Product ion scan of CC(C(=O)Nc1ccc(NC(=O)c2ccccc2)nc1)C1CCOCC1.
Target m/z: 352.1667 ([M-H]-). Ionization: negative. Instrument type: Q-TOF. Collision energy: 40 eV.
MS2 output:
- (212.083,1.000)
- (352.168,0.649)
- (134.036,0.208)
- (274.120,0.165)
- (238.062,0.116)
- (211.074,0.087)
- (107.049,0.087)
- (266.093,0.071)
- (145.040,0.034)
Collision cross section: 197.7
